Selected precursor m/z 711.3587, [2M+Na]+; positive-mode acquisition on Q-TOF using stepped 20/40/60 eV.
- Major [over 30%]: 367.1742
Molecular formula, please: C18H24N4O3
Determine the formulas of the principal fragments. 367.1742 C18H24N4NaO3+
